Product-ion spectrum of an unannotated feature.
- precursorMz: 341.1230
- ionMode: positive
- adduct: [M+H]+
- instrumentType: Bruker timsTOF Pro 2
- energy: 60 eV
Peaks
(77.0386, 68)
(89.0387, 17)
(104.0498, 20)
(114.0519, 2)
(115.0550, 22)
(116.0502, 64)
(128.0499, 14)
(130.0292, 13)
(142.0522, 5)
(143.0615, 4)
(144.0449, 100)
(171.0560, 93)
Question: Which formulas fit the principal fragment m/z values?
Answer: 142.0522 C9H6N2+; 128.0499 C9H6N+; 116.0502 C5H7FNO+; 77.0386 C6H5+
Question: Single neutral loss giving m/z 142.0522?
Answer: C6H10F3N2O2
Question: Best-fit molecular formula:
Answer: C15H15F3N4O2
Question: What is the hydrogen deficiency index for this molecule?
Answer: 9
Question: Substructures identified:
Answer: amide, benzene ring, pyrazole, trifluoromethyl
Question: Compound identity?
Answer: N-methyl-2-[(3-phenyl-1H-pyrazol-4-yl)formamido]-N-(2,2,2-trifluoroethyl)acetamide
Question: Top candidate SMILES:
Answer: CN(CC(F)(F)F)C(=O)CNC(=O)c1c[nH]nc1-c1ccccc1
